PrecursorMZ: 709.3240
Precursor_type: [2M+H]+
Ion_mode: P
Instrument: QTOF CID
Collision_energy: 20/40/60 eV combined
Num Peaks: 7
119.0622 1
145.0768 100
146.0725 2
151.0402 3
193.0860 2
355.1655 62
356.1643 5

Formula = C20H22N2O4
Fragments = 355.1655 C20H23N2O4+; 151.0402 C8H7O3+; 145.0768 C9H9N2+
Smiles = COc1cc(C(=O)OCc2cn3cc(C)ccc3n2)ccc1OC(C)C
